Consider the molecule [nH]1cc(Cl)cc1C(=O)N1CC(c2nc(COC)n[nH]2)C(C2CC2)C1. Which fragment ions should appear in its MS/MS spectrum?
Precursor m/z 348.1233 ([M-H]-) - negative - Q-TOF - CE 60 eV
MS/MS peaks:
strong (>30%): 148.0874 178.0989 221.1412
medium (5-30%): 92.0502 132.0561 146.0735 189.1147 190.1227 191.1312 219.1265
weak (<5%): 118.0650 132.0814 135.0807 161.1090 189.1064 192.1125
